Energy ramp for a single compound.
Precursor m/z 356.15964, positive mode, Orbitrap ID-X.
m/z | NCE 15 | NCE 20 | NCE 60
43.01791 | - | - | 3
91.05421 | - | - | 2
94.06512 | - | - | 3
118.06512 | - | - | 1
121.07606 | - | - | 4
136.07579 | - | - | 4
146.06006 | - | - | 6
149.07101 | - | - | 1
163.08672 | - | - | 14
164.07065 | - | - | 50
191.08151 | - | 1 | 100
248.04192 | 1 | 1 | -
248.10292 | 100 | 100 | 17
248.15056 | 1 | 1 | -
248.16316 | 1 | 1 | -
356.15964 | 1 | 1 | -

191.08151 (C10H11N2O2+) becomes the base peak at high energy, while 248.10292 (C12H14N3O3+) holds that role at low energy.
1. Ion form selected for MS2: [M+H]+
2. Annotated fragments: 248.10292 C12H14N3O3+; 191.08151 C10H11N2O2+; 163.08672 C9H11N2O+
3. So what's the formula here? C19H21N3O4
4. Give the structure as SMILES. COc1ccc(C2=C(C(C)=O)C(C)Nc3c2c(=O)n(C)c(=O)n3C)cc1
